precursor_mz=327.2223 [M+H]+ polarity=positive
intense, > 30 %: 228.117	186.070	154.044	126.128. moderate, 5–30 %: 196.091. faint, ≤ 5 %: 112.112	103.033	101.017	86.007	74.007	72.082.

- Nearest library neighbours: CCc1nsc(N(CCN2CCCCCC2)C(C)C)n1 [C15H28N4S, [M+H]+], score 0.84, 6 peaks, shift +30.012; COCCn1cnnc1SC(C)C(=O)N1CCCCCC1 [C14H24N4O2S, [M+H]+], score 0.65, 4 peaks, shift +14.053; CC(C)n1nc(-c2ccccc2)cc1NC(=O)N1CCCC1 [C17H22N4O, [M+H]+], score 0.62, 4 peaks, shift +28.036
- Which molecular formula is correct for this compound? C16H30N4OS
- MS2 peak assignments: 228.117 C10H18N3OS+; 196.091 C9H14N3S+; 186.070 C7H12N3OS+; 154.044 C6H8N3S+; 126.128 C8H16N+; 101.017 C3H5N2S+; 72.082 C4H10N+
- Canonical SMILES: COCCc1nsc(N(CCN2CCCCCC2)C(C)C)n1
- Instrument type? Bruker timsTOF Pro 2
- Collision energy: 40 eV
- CCS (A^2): 175.3
